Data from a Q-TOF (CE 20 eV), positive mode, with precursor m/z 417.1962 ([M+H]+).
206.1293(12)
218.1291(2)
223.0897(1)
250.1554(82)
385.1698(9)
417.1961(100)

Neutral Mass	416.1882
Formula	C21H28N4O3S
Precursor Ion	C21H29N4O3S+
Fragments	385.1698 C20H25N4O2S+; 250.1554 C13H20N3O2+; 206.1293 C11H16N3O+
Neutral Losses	CH4O (methanol) to 385.1698
Smiles	COC1(c2nc(C3CC3)no2)CCN(C(C)C(=O)Nc2cccc(SC)c2)CC1
